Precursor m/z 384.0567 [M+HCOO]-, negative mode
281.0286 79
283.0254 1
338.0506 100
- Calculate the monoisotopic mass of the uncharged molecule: 339.0582
- Neutral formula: C14H18BrN3O2
- What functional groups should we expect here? amide, urea, benzene ring, aryl bromide
- Assigned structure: CCc1ccc(Br)cc1C(=O)N1CC(NC(=O)NC)C1
- Instrument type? Bruker timsTOF Pro 2
- Which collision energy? 20 eV
- CCS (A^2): 195.8
